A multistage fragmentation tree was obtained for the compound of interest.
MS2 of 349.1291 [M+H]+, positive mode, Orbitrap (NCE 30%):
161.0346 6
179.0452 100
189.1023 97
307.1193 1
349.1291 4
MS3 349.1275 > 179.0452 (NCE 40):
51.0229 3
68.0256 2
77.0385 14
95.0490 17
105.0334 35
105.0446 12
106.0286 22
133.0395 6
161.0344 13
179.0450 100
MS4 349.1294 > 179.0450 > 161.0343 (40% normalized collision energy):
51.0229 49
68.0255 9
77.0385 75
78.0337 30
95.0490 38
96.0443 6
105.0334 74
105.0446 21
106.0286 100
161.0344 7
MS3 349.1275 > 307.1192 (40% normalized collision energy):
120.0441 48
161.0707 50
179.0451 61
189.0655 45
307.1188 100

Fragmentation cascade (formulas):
C19H17N4O3+ -(C2H2O)-> C17H15N4O2+
- Predicted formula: C19H16N4O3
- Proposed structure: Cc1nc(-c2cccc(NC(=O)c3cc(-c4ccco4)[nH]n3)c2)oc1C
